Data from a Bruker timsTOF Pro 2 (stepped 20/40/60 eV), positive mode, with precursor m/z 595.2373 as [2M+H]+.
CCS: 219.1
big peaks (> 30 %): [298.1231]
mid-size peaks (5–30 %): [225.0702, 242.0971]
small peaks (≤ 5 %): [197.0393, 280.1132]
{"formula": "C13H19N3O3S"}
